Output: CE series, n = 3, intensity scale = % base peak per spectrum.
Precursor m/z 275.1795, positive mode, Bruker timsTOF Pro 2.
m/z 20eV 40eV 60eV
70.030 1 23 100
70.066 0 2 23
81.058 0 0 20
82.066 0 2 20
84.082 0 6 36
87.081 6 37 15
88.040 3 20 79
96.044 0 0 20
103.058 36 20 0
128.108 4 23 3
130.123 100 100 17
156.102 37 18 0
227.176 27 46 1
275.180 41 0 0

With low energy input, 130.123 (C7H16NO+) is the prominent product ion; with high energy input, 70.030 (C3H4NO+) is.
Question: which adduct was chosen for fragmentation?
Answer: [M+H]+
Question: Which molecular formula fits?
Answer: C13H26N2O2S
Question: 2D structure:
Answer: CCC(CSC)NC(=O)N1CCOC(C)(CC)C1
